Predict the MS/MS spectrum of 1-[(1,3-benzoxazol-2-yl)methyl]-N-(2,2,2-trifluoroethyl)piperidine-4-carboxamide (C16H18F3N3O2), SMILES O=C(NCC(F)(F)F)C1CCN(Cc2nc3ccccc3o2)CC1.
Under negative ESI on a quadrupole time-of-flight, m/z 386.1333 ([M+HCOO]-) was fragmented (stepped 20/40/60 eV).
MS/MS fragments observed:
- S, > 30 %: 340.126 [C16H17F3N3O2-]; 118.029 [C7H4NO-]
- M, 5–30 %: 241.097 [C14H13N2O2-]; 136.024
Collision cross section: 194.8
